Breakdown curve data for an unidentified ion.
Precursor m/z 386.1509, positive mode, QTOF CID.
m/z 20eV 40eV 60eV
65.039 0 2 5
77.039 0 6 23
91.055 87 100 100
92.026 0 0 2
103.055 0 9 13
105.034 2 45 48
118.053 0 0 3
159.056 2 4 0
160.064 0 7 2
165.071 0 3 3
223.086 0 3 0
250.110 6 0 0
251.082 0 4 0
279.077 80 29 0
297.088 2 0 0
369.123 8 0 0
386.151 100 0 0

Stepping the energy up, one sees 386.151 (C23H20N3O3+) lose its lead to 91.055 (C7H7+).
1. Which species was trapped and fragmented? [M+H]+
2. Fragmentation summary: 279.077 C16H11N2O3+; 105.034 C7H5O+; 91.055 C7H7+; 77.039 C6H5+
3. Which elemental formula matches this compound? C23H19N3O3
4. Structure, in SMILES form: O=C(NCc1ccccc1)c1cccc(OCc2nnc(-c3ccccc3)o2)c1
